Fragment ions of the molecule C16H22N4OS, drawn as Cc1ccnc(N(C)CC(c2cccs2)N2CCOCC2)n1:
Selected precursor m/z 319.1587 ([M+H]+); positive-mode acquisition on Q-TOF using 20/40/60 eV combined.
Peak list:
(93.0448,3) / (97.0107,4) / (108.0031,3) / (109.0109,6) / (109.0638,5) / (134.0715,10) / (145.0765,3) / (184.0871,5) / (189.0484,13) / (191.0641,7) / (198.1030,5) / (201.0478,4) / (216.0593,15) / (217.0663,12) / (232.0907,100) / (234.0878,6)
Collision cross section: 170.5
